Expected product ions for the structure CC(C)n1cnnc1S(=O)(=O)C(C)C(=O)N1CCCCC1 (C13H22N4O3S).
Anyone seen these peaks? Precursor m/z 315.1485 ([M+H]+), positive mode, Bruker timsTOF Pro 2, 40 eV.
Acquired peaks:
mz,intensity
70.0406,15
84.0814,78
86.0969,37
112.1132,100
140.1081,17
156.1029,10
188.0136,48
204.0697,25
